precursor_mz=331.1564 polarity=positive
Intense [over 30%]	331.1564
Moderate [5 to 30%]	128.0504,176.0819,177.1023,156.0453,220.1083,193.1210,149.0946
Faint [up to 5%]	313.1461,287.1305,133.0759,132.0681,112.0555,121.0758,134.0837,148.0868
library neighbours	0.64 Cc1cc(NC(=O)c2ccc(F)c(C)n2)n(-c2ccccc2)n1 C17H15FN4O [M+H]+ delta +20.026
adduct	[M+H]+
formula	C17H19FN4O2
neutral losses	H2O (water) to 313.1461
smiles	Cc1cc(F)cnc1C(=O)NCc1ccnc(N2CCOCC2)c1
instrument	Orbitrap ID-X
collision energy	merged NCE 20/45/60
